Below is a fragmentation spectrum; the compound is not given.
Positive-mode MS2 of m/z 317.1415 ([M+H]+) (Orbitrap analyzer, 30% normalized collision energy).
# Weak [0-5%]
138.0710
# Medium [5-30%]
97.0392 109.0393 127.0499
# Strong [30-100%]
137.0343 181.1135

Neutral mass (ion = [M+H]+): 317.1415 - 1.0073 = 316.1342 Da.
Mass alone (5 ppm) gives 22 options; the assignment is C16H17FN4O2, error +2.1 ppm, RDBE 10.
Candidate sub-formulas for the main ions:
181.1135 C10H14FN2+, loss of C6H4N2O2
137.0343 C6H5N2O2+, loss of C10H13FN2
109.0393 C5H5N2O+, loss of C11H13FN2O
97.0392 C4H5N2O+, loss of C12H13FN2O
Substructure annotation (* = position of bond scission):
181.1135 *N1CCN(c2ccc(F)cc2)CC1
137.0343 *C(=O)Cn1ncccc1=O
109.0393 *Cn1ncccc1=O
97.0392 *n1ncccc1=O
Note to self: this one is O=C(Cn1ncccc1=O)N1CCN(c2ccc(F)cc2)CC1, C16H17FN4O2.
